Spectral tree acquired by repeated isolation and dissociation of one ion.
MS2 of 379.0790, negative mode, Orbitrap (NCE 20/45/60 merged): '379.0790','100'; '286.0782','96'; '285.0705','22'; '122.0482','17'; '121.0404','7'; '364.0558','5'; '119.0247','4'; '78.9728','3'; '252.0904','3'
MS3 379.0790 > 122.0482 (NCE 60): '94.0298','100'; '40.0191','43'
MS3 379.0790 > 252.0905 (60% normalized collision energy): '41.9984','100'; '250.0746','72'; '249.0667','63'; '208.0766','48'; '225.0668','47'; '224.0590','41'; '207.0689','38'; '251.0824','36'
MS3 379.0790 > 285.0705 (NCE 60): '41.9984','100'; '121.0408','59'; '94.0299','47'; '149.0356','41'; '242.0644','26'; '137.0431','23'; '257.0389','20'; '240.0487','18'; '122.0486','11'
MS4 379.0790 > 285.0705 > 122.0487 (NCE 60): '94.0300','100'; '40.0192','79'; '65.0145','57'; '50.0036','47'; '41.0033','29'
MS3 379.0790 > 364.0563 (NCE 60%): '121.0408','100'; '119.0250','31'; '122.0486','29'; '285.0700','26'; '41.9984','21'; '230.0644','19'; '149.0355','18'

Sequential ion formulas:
C17H19N2O4S2- -(C2H6O2S)-> C15H13N2O2S-
C17H19N2O4S2- -(CH3)-> C16H16N2O4S2-
{"adduct": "[M-H]-", "formula": "C17H20N2O4S2", "smiles": "COc1ccc(NC(=O)c2csc3c2CCCC3)cc1NS(C)(=O)=O"}
